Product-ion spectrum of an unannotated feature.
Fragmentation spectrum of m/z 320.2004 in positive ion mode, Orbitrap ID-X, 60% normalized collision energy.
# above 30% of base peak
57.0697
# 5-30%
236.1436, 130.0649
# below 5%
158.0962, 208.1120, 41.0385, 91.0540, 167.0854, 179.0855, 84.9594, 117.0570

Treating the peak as [M+H-H2O]+ leaves a neutral of 320.2004 + 17.0033 = 337.2037 Da.
The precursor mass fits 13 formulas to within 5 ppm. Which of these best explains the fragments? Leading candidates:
C12H25F2N7O2 -0.3 ppm, 92%
C22H27NO2 -1.5 ppm, 100%
C15H24FN7O +3.1 ppm, 98%
Parsimony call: C22H27NO2 (-1.5 ppm, RDBE 10) beats C15H24FN7O, which covers the fragments equally but needs more heteroatom kinds.
Major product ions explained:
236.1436 C17H18N+, loss of C5H8O
158.0962 C11H12N+, loss of C11H14O
57.0697 C4H9+, loss of C18H17NO; butyl cation
Here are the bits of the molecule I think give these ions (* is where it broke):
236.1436 *N1CCCC1C(*)(c1ccccc1)c1ccccc1
57.0697 *C(C)(C)C
The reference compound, CC(C)(C)C(=O)N1CCCC1C(O)(c1ccccc1)c1ccccc1, has the formula C22H27NO2.
